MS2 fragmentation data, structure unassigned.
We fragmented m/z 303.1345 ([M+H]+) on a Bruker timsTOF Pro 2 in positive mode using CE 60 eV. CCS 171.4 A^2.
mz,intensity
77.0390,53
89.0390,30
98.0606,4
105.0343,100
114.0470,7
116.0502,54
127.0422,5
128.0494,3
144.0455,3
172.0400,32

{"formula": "C16H18N2O4", "smiles": "CCC(C)(NC(=O)c1cc(-c2ccccc2)on1)C(=O)OC"}
